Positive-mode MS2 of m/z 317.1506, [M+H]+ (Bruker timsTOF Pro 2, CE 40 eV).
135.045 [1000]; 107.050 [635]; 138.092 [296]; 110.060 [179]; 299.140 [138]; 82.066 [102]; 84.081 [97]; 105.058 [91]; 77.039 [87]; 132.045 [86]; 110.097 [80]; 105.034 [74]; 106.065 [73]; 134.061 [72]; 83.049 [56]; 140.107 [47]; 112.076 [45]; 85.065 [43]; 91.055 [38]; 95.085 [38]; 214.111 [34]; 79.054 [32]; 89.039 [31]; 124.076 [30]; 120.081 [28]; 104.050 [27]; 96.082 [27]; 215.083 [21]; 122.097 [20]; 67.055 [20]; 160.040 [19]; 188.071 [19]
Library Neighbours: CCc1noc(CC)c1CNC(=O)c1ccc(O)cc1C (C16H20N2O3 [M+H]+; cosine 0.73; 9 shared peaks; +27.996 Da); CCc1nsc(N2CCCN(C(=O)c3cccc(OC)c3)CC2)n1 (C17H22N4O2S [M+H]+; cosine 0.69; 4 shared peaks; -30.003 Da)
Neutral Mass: 316.1423
Formula: C17H20N2O4
Smiles: CCc1noc(CC)c1CC(=O)NCc1ccc(C(=O)O)cc1
